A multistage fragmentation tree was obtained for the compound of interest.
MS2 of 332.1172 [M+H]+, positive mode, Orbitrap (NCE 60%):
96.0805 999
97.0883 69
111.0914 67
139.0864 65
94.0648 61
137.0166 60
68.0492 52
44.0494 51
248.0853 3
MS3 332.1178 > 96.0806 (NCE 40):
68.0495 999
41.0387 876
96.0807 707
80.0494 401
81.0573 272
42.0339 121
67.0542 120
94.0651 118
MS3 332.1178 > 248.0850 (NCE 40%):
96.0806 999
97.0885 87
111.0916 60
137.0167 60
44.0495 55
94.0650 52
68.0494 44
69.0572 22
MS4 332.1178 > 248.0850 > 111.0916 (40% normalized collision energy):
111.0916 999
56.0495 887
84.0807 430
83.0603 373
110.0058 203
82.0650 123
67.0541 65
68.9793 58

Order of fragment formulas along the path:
C15H18N5O2S+ -(C9H8N4O2S)-> C6H10N+
C15H18N5O2S+ -(C3H4N2O)-> C12H14N3OS+ -(C6H3NOS)-> C6H11N2+
Based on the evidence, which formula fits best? C15H17N5O2S. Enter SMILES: o1nc(C)nc1C1CCCCN1Cc1nc(-c2cccs2)no1. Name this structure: 2-(3-METHYL-1,2,4-OXADIAZOL-5-YL)-1-{[3-(THIOPHEN-2-YL)-1,2,4-OXADIAZOL-5-YL]METHYL}PIPERIDINE.
